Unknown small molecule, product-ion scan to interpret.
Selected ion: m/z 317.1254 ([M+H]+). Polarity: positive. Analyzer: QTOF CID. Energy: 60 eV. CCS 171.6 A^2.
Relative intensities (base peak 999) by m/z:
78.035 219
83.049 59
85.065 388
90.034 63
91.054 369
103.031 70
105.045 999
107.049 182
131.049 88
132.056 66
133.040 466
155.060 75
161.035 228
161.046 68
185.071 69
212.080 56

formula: C15H16N4O4
smiles: COC1(c2noc(-c3cccc4[nH]c(=O)[nH]c34)n2)CCOCC1
